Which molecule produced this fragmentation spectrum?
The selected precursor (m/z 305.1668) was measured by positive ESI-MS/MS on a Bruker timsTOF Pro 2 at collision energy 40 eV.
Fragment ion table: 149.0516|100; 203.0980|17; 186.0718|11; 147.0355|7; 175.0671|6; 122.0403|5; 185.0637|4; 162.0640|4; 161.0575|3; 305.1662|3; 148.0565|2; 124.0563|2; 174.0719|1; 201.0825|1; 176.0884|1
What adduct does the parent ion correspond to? [M+H]+
Anyone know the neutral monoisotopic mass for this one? 304.1587
Q: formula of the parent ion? C17H22FN2O2+
Fragmentation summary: 203.0980 C12H12FN2+; 186.0718 C12H9FN+; 185.0637 C12H8FN+; 175.0671 C10H8FN2+; 149.0516 C8H6FN2+; 147.0355 C8H4FN2+; 122.0403 C7H5FN+
What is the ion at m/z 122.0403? C7H5FN+
Assign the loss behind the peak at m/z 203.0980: C5H10O2
Give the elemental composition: C17H21FN2O2
RDB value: 8
Which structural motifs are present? aniline nitrogen; nitrile; benzene ring; piperidine; aryl fluoride
Putative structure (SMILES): N#Cc1cc(F)ccc1N1CCC(OCC2CCOC2)CC1
